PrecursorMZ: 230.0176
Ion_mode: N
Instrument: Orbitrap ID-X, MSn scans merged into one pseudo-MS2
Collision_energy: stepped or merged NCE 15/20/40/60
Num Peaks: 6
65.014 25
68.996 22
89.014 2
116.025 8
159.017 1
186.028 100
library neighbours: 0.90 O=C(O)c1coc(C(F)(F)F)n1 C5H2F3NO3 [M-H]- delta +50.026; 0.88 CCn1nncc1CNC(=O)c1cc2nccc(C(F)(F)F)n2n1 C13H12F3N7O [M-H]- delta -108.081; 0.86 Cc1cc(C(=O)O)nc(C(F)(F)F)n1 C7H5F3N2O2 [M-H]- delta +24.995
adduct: [M-H]-
formula: C8H4F3N3O2
fragments: 186.028 C7H3F3N3-, 116.025 C6H2N3-, 68.996 CF3-
neutral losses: CO2 (carbon dioxide) to 186.028
smiles: O=C(O)c1cc2nccc(C(F)(F)F)n2n1
